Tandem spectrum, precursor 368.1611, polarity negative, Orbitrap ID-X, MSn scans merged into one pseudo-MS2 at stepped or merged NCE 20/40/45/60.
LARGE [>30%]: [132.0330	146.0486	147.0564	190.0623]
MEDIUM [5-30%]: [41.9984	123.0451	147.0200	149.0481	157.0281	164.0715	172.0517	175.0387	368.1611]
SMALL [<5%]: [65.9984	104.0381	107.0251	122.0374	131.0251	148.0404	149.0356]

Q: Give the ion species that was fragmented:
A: [M-H]-
Q: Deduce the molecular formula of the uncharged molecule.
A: C20H23N3O4
Q: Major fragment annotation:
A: 190.0623 C9H8N3O2-, 147.0564 C8H7N2O-, 146.0486 C8H6N2O-, 132.0330 C7H4N2O-, 41.9984 CNO-
Q: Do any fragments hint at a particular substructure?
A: 41.9984 = cyanate
Q: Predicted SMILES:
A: COc1cc(C)c(C(C)NC(=O)c2ccc3[nH]c(=O)n(C)c3c2)cc1OC
